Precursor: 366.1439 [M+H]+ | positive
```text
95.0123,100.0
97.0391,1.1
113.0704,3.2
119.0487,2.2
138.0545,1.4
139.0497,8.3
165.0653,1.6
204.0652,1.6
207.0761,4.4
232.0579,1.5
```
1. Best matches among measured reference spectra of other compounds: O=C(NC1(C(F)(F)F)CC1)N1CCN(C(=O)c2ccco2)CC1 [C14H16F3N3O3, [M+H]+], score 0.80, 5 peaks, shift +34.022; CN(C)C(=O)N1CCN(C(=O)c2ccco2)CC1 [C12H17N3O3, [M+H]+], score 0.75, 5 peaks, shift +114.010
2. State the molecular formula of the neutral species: C20H19N3O4
3. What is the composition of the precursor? C20H20N3O4+
4. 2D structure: Cc1ccc(-c2cc(C(=O)N3CCN(C(=O)c4ccco4)CC3)no2)cc1
5. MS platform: Orbitrap ID-X
6. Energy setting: NCE 30
